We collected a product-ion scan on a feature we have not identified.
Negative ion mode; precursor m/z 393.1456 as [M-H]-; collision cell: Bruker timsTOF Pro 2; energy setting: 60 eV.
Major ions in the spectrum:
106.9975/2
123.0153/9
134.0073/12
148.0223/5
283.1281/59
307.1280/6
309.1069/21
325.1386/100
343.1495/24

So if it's [M-H]-, the molecule itself is 393.1456 + 1.0073 = 394.1529 Da.
Formula: C20H24F2N2O2S, +0.6 ppm, RDBE 9 (one of 135 candidates at 10 ppm).
Major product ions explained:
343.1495 C19H23N2O2S-, loss of CF2
309.1069 C18H17N2OS-, loss of C2H6F2O
307.1280 C19H19N2S-, loss of CH4F2O2
134.0073 C7H4NS-, loss of C13H19F2NO2
123.0153 C6H5NS-, loss of C14H18F2NO2
Fragments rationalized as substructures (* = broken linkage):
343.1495 *Sc1ccccc1NC(=O)C12CC3CC(CC(NC(C)=O)(C3)C1)C2
123.0153 *Nc1ccccc1S*
These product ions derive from CC(=O)NC12CC3CC(C1)CC(C(=O)Nc1ccccc1SC(F)F)(C3)C2, molecular formula C20H24F2N2O2S.
